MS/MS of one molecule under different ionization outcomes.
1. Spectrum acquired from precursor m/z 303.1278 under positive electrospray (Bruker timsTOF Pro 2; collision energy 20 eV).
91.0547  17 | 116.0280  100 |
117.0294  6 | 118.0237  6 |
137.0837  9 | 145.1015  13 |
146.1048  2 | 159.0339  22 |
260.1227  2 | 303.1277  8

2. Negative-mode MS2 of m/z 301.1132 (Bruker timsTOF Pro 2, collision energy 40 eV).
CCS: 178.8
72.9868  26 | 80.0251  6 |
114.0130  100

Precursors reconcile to 302.1205 from 303.1278 as [M+H]+; 302.1205 from 301.1132 as [M-H]-.
Elemental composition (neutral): C15H18N4OS. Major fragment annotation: from the [M-H]- precursor, 114.0130 C3H4N3S-. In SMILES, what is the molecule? Cc1nnc(NC(=O)NC(Cc2ccccc2)C2CC2)s1.
